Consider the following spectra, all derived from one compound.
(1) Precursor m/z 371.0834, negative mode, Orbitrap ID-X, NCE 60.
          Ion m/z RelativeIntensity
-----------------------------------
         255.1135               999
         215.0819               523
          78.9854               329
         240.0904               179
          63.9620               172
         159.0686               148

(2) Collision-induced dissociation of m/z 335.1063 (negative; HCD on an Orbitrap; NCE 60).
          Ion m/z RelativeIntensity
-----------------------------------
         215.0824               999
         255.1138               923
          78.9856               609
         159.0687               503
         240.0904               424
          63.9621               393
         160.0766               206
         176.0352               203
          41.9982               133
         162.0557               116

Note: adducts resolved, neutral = 336.1140 from 371.0834 as [M+Cl]-; 336.1136 from 335.1063 as [M-H]-.
Question: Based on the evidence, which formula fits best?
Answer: C16H20N2O4S
Question: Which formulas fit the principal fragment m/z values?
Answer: from the [M+Cl]- precursor, 255.1135 C15H15N2O2-, 240.0904 C14H12N2O2-, 215.0819 C12H11N2O2-, 78.9854 CH3O2S-, 63.9620 O2S-
Question: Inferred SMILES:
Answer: O=C(c1ccc2c(c1)C(C)(C)C(=O)N2)N1CCC(S(C)(=O)=O)C1
